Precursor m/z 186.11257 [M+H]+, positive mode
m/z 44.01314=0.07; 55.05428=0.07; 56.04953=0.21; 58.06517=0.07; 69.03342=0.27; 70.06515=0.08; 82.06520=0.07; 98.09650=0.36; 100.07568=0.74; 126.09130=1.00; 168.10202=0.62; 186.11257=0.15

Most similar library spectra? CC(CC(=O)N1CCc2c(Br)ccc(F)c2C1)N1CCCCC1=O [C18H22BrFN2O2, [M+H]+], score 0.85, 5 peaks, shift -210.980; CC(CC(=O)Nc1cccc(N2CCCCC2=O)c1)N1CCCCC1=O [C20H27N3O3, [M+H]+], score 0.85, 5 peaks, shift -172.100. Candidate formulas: C9H15NO3 (+0.5 ppm). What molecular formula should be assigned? C9H15NO3. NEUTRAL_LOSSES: H2O (water) to 168.10202; C2H4O2 (acetic acid) to 126.09130. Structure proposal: CC(CC(=O)O)N1CCCCC1=O. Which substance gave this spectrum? 3-(2-oxopiperidin-1-yl)butanoic acid. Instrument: Orbitrap ID-X, MSn scans merged into one pseudo-MS2. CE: NCE 20/30/40/60 merged.
